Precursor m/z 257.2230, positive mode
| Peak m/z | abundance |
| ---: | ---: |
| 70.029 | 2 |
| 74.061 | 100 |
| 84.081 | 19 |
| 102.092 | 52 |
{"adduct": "[M+H]+", "formula": "C14H28N2O2", "rdbe": "2", "smiles": "CCCCC(CCC)NC(=O)N1CCCOCC1", "instrument": "Bruker timsTOF Pro 2", "collision_energy": "60 eV", "ccs": "165.6"}
